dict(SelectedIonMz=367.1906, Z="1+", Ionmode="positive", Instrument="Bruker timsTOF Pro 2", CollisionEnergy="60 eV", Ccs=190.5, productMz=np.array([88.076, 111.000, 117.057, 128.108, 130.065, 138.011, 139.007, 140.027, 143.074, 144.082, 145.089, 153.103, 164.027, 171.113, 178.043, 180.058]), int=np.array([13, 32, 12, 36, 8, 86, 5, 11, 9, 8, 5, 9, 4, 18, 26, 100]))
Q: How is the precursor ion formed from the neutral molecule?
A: [M+H]+
Q: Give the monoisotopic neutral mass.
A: 366.1823
Q: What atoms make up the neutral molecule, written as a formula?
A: C18H27ClN4O2
Q: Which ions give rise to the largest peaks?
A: 180.058 C10H11ClN+, 138.011 C7H5ClN+, 128.108 C7H14NO+
Q: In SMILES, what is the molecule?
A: CC(CNC(=O)NC1CCN(c2ccc(Cl)cc2)C1)N1CCOCC1
